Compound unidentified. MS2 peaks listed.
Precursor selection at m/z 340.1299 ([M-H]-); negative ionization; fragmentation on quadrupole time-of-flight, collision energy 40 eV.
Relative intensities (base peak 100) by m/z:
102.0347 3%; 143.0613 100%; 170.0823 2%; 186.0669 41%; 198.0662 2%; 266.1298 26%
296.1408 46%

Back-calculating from [M-H]-, 340.1299 + 1.0073 yields a neutral mass of 341.1372 Da.
Mass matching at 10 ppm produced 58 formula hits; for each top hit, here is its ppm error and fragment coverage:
C18H19N3O4 -1.1 ppm, 100%
C12H20N7O3P +1.9 ppm, 100%
C11H19N9O2S -3.1 ppm, 100%
C14H15N9O2 +6.8 ppm, 100%
Fragments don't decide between C18H19N3O4 and C14H15N9O2 here. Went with C18H19N3O4 (-1.1 ppm, RDBE 11).
Consistent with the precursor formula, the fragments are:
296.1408 C17H18N3O2-, loss of carbon dioxide (CO2)
266.1298 C16H16N3O-, loss of C2H2O3
186.0669 C10H8N3O-, loss of C8H10O3
143.0613 C9H7N2-, loss of C9H11NO4
Suggested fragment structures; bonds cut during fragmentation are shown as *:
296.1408 *C12CCOCC1CN(C(=O)c1cc(-c3ccccc3)[nH]n1)C2
186.0669 *N(*)C(=O)c1cc(-c2ccccc2)[nH]n1
143.0613 *c1cc(-c2ccccc2)[nH]n1
Identified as (3aS,7aS)-2-(5-phenyl-1H-pyrazole-3-carbonyl)-octahydropyrano[3,4-c]pyrrole-7a-carboxylic acid (C18H19N3O4); SMILES: O=C(c1cc(-c2ccccc2)[nH]n1)N1CC2COCCC2(C(=O)O)C1
Isomeric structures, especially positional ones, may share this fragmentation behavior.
